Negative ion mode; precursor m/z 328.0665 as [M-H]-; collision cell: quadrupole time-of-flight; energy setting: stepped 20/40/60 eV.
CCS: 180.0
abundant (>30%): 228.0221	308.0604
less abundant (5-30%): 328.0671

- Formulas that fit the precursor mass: C17H13ClFN3O (+2.0 ppm), C9H11F4N5O4 (-2.9 ppm), C10H10ClF2N9 (+6.7 ppm), C10H18ClFN3O4P (+9.2 ppm); 71 CHNOPSFCl formulas within 10 ppm
- Anyone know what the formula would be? C17H13ClFN3O
- Identify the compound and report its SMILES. c1cc(Cn2cccn2)ccc1C(=O)Nc1ccc(Cl)cc1F
